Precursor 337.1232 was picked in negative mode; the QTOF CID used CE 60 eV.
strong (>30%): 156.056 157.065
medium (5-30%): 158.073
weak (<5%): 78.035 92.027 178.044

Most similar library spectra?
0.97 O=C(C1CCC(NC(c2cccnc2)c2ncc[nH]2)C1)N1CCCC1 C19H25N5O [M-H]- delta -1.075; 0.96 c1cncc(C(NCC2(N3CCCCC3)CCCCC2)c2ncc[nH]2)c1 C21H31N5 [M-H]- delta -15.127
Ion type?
[M-H]-
Which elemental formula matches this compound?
C19H19ClN4
Assigned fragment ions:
158.073 C9H8N3-, 157.065 C9H7N3-, 156.056 C9H6N3-
SMILES:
Clc1ccc(C2(CNC(c3cccnc3)c3ncc[nH]3)CC2)cc1
